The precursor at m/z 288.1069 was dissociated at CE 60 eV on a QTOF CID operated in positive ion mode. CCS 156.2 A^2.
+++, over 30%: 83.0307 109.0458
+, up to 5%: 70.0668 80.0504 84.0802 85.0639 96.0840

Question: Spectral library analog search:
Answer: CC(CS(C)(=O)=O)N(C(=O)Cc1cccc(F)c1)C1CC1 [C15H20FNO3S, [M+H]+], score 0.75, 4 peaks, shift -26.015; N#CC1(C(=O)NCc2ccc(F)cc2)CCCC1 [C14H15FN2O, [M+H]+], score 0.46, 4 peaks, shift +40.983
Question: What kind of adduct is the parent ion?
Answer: [M+H]+
Question: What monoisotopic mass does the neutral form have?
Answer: 287.0991
Question: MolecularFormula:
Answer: C13H18FNO3S
Question: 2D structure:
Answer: O=S(=O)(Cc1cccc(F)c1)N1CCCC(CO)C1
